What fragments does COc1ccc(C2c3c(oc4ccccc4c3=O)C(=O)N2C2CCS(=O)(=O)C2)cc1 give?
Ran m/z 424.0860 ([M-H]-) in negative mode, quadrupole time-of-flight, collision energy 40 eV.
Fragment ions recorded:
abundant	291.0560
less abundant	290.0474,306.0790
low abundance	234.0567,262.0516
Ion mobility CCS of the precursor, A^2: 203.8
